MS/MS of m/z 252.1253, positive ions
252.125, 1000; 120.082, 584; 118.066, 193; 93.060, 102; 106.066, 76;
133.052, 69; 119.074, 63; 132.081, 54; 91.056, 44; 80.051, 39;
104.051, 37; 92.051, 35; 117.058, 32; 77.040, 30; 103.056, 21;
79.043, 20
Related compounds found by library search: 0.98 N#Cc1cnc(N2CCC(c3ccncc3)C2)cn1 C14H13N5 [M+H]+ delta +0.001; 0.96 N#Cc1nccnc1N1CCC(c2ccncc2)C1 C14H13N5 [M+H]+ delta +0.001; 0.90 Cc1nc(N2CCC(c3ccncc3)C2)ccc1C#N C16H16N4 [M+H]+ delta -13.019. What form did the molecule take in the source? [M+H]+. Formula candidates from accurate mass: C14H13N5 (+3.7 ppm), C10H21NO4S (-4.4 ppm), C8H15F2N5O2 (-5.4 ppm); 12 CHNOPSFCl formulas within 10 ppm. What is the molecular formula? C14H13N5. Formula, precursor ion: C14H14N5+. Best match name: 6-[3-(pyridin-4-yl)pyrrolidin-1-yl]pyrazine-2-carbonitrile. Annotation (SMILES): N#Cc1cncc(N2CCC(c3ccncc3)C2)n1. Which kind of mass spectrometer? Bruker timsTOF Pro 2. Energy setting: stepped 20/40/60 eV. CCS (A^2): 160.2.
